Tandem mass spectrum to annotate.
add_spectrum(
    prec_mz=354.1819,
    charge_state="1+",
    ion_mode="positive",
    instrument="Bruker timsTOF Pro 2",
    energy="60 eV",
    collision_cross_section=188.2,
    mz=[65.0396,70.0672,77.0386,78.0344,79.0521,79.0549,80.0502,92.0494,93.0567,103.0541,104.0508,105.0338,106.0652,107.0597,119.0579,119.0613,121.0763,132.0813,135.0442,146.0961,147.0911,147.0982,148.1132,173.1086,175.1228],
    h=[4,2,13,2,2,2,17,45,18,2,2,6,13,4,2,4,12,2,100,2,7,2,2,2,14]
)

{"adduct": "[M+H]+", "fragments": "135.0442 C8H7O2+; 92.0494 C6H6N+; 80.0502 C5H6N+", "diagnostic_ions": "135.0442 = methylenedioxybenzyl or methoxybenzoyl; 77.0386 = phenyl", "formula": "C20H23N3O3", "rdbe": "11", "name": "2-(1,3-dioxaindan-5-yl)-N-{1-[(pyridin-4-yl)methyl]piperidin-4-yl}acetamide", "smiles": "O=C(Cc1ccc2c(c1)OCO2)NC1CCN(Cc2ccncc2)CC1"}
